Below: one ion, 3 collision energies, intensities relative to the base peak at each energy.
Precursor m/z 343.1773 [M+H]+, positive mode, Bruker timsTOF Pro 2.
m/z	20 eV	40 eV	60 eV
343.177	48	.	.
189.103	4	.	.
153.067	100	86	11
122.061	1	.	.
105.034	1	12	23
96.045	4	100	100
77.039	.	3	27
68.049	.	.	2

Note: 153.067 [C7H9N2O2+] is the top peak at low CE, replaced by 96.045 [C5H6NO+] once the energy is high.
{"formula": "C18H22N4O3", "smiles": "N(Cc1cn(C)c(=O)n(C)c1=O)(C(=O)c1ccccc1)C1CCNC1", "name": "N-[(1,3-dimethyl-2,4-dioxo-1,2,3,4-tetrahydropyrimidin-5-yl)methyl]-N-(pyrrolidin-3-yl)benzamide"}
